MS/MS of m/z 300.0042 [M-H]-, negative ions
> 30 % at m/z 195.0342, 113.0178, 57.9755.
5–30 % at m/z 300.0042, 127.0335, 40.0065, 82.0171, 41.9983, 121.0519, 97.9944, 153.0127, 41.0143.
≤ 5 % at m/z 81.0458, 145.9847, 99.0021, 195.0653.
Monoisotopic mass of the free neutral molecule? 301.0126. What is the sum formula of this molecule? C9H11N5OS3. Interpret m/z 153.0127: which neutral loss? C3H5N3S2. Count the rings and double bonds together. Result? 7. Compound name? 2-[(1-methyl-1H-imidazol-2-yl)sulfanyl]-N-[5-(methylsulfanyl)-1,3,4-thiadiazol-2-yl]acetamide. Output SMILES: CSc1nnc(NC(=O)CSc2nccn2C)s1. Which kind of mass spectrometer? Orbitrap ID-X, MSn scans merged into one pseudo-MS2. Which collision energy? stepped or merged NCE 20/30/40/60.
